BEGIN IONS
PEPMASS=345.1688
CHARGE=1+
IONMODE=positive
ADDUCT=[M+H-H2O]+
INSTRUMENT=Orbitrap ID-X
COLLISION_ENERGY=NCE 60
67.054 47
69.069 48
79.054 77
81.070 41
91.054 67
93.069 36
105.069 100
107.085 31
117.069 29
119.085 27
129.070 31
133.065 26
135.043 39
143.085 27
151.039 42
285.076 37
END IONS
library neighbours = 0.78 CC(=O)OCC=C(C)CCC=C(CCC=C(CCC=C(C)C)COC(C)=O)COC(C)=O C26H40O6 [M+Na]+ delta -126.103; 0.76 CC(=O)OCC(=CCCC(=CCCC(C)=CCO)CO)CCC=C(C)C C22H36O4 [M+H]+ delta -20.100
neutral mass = 362.1729
candidate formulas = C14H27FN6S2 (-0.5 ppm), C16H30F4S2 (-1.2 ppm), C15H26F4O5 (+1.2 ppm), C20H26O6 (-2.3 ppm), C10H28Cl2N8O2 (+2.4 ppm); 34 CHNOPSFCl formulas within 5 ppm
formula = C20H26O6
groups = lactone, ketone, alcohol
smiles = C=C1C(=O)C23C(=O)OC4CCC(C)(C)C5C(O)OCC45C2CCC1C3O
name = Enmein, 13-deoxy-19-hydroxy-, (19R)-
